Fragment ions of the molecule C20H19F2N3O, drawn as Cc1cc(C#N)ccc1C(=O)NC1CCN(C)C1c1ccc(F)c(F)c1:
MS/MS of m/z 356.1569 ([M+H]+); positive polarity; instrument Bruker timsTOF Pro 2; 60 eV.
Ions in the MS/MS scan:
strong (>30%): 89.039 116.050
medium (5-30%): 127.036 [C7H5F2+] 133.045 144.045 [C9H6NO+] 153.049 164.044 [C10H6F2+] 179.055 [C10H7F2N+] 180.063 [C10H8F2N+] 194.078 [C11H10F2N+] 196.094 [C11H12F2N+]
weak (<5%): 151.036 [C9H5F2+] 154.048 [C8H6F2N+] 165.051 [C10H7F2+] 166.048 [C9H6F2N+] 167.062 181.070 [C10H9F2N+]
